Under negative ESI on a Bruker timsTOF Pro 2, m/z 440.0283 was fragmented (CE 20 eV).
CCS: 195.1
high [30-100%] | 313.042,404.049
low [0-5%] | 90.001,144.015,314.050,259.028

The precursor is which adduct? [M+Cl]-
Neutral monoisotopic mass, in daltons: 405.0584
What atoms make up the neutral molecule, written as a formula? C15H20ClN3O4S2
What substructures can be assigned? amide; sulfonamide; thioether; benzene ring; pyrrolidine; aryl chloride
Putative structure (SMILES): NC(=O)CSCCC(=O)Nc1ccc(Cl)c(S(=O)(=O)N2CCCC2)c1
